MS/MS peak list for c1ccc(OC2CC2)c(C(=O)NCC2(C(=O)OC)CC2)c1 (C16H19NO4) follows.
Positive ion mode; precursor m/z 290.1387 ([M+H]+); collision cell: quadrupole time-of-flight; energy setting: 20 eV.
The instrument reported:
170.118	999
161.060	960
258.113	414
133.065	270
117.070	227
133.029	207
138.092	191
290.139	126
115.055	87
83.049	84
113.060	80
121.029	68
190.087	40
143.050	35
105.070	32
176.071	23
Collision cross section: 166.1
